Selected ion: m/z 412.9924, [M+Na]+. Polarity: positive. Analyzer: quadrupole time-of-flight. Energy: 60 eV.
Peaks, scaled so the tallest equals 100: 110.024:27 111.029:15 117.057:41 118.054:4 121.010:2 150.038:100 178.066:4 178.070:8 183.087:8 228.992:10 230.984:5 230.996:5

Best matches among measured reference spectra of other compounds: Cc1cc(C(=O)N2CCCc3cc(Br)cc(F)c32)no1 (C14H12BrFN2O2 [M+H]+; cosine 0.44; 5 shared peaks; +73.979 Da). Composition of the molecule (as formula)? C17H15BrN2O2S. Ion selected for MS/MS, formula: C17H15BrN2NaO2S+. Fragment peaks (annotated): 150.038 C8H8NS+, 118.054 C7H6N2+, 117.057 C8H7N+. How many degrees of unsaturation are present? 11. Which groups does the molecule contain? amide; lactam; thioether; benzene ring; aryl bromide. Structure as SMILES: Cc1ccc(NC(=O)CN2C(=O)CSc3ccccc32)c(Br)c1.
